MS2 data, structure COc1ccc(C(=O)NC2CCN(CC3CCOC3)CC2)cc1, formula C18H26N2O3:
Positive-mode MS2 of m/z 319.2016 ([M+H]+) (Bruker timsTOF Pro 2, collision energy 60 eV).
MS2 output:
tall, above 30% of base peak at m/z 135.045, 107.050, 92.026, 77.039.
medium, 5-30% at m/z 98.097, 79.054.
short, below 5% at m/z 70.065.
